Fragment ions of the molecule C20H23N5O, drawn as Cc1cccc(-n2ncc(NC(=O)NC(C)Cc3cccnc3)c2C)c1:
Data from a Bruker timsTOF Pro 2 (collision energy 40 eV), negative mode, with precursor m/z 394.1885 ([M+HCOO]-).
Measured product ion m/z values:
[92.050,7]
[106.066,4]
[130.064,3]
[143.077,4]
[144.068,59]
[159.091,47]
[186.104,100]
